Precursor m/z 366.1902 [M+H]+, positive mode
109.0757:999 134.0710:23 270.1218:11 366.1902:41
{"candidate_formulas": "C18H22F3N5 (+0.5 ppm), C19H27NO6 (-2.5 ppm), C23H27NOS (+4.3 ppm), C20H31NOS2 (-4.9 ppm); 20 CHNOPSFCl formulas within 5 ppm", "formula": "C18H22F3N5", "groups": "tertiary amine; pyridine; pyrrolidine; pyrazole; trifluoromethyl", "smiles": "Cc1nn(C)cc1CN1CCC2CN(c3ccc(C(F)(F)F)cn3)CC21", "name": "2-{1-[(1,3-dimethyl-1H-pyrazol-4-yl)methyl]-octahydropyrrolo[3,4-b]pyrrol-5-yl}-5-(trifluoromethyl)pyridine", "instrument": "Orbitrap ID-X", "collision_energy": "NCE 20"}
